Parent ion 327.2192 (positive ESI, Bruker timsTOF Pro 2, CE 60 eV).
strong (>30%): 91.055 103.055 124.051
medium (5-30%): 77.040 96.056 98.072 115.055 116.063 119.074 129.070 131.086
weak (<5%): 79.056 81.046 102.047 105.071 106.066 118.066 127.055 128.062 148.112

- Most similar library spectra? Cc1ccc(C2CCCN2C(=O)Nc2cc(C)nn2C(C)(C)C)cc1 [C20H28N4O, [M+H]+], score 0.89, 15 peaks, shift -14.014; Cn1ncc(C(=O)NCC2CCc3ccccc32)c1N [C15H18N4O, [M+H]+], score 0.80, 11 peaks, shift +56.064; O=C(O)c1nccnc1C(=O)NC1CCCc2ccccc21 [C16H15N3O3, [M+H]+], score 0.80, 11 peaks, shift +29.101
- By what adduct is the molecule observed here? [M+H]+
- MONOISOTOPIC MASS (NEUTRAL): 326.2107
- Which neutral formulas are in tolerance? C19H26N4O (+3.9 ppm), C19H34S2 (+5.3 ppm), C16H30N4OS (-6.5 ppm), C12H23FN10 (+8.6 ppm); 19 CHNOPSFCl formulas within 10 ppm
- What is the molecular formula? C19H26N4O
- Annotated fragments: 124.051 C5H6N3O+, 103.055 C8H7+, 91.055 C7H7+
- Characteristic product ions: 77.040 = phenyl
- What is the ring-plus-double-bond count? 9
- Assigned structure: Cc1cc(NC(=O)NCC2(c3ccccc3)CC2)n(C(C)(C)C)n1
